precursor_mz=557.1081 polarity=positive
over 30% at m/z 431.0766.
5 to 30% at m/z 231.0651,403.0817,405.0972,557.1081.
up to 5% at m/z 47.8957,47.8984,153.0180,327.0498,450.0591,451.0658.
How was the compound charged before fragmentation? [M+H]+
What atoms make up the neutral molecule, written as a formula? C30H20O11
Fragment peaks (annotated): 431.0766 C24H15O8+, 405.0972 C23H17O7+, 403.0817 C23H15O7+
Identify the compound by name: 3'-Hydroxy-Volkensiflavon
Resolved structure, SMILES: O=C1c2c(O)cc(O)cc2OC(c2ccc(O)c(O)c2)C1c1c(O)cc(O)c2c(=O)cc(-c3ccc(O)cc3)oc12
Reported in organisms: Garcinia nervosa
Instrument: Orbitrap ID-X
Energy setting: 30% (normalized)
